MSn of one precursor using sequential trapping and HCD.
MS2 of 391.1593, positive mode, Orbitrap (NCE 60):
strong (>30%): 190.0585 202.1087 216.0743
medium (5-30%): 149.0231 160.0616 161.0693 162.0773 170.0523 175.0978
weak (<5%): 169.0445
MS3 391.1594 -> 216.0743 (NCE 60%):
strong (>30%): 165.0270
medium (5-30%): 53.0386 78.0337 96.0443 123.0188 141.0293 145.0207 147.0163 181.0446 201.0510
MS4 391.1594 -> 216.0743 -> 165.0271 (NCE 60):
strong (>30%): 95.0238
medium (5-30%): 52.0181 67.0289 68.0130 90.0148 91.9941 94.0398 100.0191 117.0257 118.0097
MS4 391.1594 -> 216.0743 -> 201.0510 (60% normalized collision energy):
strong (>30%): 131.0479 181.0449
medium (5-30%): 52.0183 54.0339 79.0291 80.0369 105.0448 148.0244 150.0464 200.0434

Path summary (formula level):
C17H18F3N8+ -(C8H9N5)-> C9H9F3N3+ -(CH6FN)-> C8H3F2N2+
C17H18F3N8+ -(C8H9N5)-> C9H9F3N3+ -(CH3)-> C8H6F3N3+
ADDUCT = [M+H]+
FORMULA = C17H17F3N8
SMILES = FC(F)(F)c1ccnc(N2CCN(c3ncnc4c3ncn4C3CC3)CC2)n1
